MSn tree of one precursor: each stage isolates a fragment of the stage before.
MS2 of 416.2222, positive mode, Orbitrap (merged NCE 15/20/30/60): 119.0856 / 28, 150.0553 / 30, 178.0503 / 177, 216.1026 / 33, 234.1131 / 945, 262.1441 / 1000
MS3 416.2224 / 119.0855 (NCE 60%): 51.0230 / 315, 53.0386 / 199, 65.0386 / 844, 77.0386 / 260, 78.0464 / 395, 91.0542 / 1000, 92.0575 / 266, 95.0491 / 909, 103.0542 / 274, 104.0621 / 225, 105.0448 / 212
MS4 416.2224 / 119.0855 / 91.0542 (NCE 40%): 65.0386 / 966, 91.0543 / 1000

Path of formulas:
C27H30NO3+, minus C18H19NO3 gives C9H11+, minus C2H4 gives C7H7+
1. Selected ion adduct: [M+H]+
2. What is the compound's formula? C27H29NO3
3. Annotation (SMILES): CCOC(=O)C1=C(C)NC2=C(C(=O)CC(C)(C)C2)C1c1ccc(-c2ccccc2)cc1
4. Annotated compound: ITD-1
